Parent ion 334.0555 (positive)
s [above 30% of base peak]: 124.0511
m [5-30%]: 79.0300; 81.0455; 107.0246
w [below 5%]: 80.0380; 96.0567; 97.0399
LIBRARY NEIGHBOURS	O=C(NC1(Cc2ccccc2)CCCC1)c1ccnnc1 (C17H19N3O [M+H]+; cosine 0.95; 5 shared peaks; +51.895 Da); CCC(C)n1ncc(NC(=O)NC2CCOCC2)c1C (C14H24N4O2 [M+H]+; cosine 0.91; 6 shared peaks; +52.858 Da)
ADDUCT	[M+H]+
FORMULA	C15H16BrN3O
FRAGMENTS	124.0511 C5H6N3O+, 107.0246 C5H3N2O+, 96.0567 C4H6N3+, 81.0455 C4H5N2+, 79.0300 C4H3N2+
SMILES	CC(C)(Cc1ccc(Br)cc1)NC(=O)c1ccnnc1
INSTRUMENT	Bruker timsTOF Pro 2
COLLISION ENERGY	40 eV
CCS	171.0
